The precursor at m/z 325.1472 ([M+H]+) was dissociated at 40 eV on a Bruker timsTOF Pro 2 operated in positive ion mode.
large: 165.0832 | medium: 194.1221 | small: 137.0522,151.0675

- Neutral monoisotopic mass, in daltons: 324.1386
- Ion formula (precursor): C18H18FN4O+
- MS2 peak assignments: 194.1221 C11H15FN2+; 165.0832 C9H10FN2+
- m/z 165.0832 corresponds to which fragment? C9H10FN2+
- Neutral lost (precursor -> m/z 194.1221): C7H3N2O
- Molecular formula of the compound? C18H17FN4O
- How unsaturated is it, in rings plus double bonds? 12
- Annotated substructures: amide; aniline nitrogen; nitrile; benzene ring; pyridine; aryl fluoride
- Which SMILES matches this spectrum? CCCN1CCN(C(=O)c2ccc(C#N)cn2)c2cc(F)ccc21
